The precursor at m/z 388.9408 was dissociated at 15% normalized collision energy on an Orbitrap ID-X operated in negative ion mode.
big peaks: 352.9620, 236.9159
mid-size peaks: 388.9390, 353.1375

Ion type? [M+Cl]-
Which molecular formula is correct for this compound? C9H11IN2O5
Neutral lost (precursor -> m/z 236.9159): C5H9ClO3
Assigned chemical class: Nucleosides, nucleotides, and analogues > Pyrimidine nucleosides > Pyrimidine 2-deoxyribonucleosides
Identify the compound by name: idoxuridine
Structure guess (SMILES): O=c1[nH]c(=O)n(C2CC(O)C(CO)O2)cc1I
